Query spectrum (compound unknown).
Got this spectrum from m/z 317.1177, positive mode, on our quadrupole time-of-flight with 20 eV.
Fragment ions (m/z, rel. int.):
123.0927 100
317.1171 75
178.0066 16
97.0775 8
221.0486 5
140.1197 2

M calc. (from [M+H]+): 317.1177 - 1.0073 = 316.1104 Da
Mass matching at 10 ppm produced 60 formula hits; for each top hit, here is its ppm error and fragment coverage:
C14H16N6OS -0.7 ppm, 100%
C11H14F2N6O3 +2.8 ppm, 100%
C16H17ClN4O +4.2 ppm, 100%
C11H14F6N4 -5.8 ppm, 100%
Coverage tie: C16H17ClN4O and C11H14F6N4. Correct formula C16H17ClN4O, mass error +4.2 ppm, RDBE 10.
Sub-formulas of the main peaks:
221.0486 C11H10ClN2O+, loss of C5H8N2
178.0066 C9H5ClNO+, loss of C7H13N3
123.0927 C7H11N2+, loss of C9H7ClN2O
97.0775 C5H9N2+, loss of C11H9ClN2O
Putative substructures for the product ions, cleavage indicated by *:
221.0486 *C(C)NC(=O)c1[nH]c2ccccc2c1Cl
178.0066 *C(=O)c1[nH]c2ccccc2c1Cl
123.0927 *C(C)c1cnn(C)c1C
97.0775 *c1cnn(C)c1C
The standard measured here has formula C16H17ClN4O and structure Cc1c(C(C)NC(=O)c2[nH]c3ccccc3c2Cl)cnn1C.
